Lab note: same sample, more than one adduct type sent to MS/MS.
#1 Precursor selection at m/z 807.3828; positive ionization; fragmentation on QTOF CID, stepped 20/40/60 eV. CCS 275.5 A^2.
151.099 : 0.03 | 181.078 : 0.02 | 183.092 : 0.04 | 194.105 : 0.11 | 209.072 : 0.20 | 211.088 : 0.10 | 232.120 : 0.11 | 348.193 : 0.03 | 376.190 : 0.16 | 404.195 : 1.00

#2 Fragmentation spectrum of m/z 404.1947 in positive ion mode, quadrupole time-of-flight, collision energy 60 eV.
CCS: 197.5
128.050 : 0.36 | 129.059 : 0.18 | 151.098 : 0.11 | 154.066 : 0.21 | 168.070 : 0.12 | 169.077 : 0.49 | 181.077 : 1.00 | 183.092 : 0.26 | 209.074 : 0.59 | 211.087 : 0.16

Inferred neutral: 403.1878 from 807.3828 as [2M+H]+, 403.1874 from 404.1947 as [M+H]+
What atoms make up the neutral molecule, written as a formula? C20H21N9O
Assign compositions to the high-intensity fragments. from the [M+H]+ precursor, 151.098 C7H11N4+, 129.059 C9H7N+, 128.050 C9H6N+
Compound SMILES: Cc1c(C(=O)N2CCC(c3nnc(N)[nH]3)CC2)nnn1-c1cccc2cccnc12
